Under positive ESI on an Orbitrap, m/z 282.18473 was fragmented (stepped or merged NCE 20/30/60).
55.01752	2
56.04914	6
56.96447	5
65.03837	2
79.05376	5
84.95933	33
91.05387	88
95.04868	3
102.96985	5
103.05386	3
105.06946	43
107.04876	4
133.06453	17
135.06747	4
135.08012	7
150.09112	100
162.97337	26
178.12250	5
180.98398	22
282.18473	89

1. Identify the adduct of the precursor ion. [M+H-H2O]+
2. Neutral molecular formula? C19H25NO2
3. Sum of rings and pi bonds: 8
4. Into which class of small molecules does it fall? Benzene and substituted derivatives / Phenylpropanes
5. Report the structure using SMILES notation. CC(CCc1ccccc1)NC(C)C(O)c1ccc(O)cc1
6. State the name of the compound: Lopac-N-153
